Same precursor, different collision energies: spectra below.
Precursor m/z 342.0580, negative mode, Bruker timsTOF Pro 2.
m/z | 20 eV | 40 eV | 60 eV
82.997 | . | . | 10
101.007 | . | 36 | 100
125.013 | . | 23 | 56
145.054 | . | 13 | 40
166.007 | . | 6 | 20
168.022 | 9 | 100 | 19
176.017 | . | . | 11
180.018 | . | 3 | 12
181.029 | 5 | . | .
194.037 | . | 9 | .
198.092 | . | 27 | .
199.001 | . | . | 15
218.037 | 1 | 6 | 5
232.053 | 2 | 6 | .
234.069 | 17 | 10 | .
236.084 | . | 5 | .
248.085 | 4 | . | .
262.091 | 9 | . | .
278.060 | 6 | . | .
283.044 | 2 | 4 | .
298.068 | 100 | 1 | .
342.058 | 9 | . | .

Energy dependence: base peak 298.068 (C14H17ClNO2S-) at low CE -> 101.007 (C4H5OS-) at high CE.
Adduct: [M-H]-
Fragments: 298.068 C14H17ClNO2S-, 234.069 C13H13ClNO-, 198.092 C13H12NO-, 168.022 C8H7ClNO-, 125.013 C7H6Cl-, 101.007 C4H5OS-
Formula: C15H18ClNO4S
Smiles: Cc1cc(Cl)ccc1C(=O)N1CCC(C(=O)O)(S(C)=O)CC1
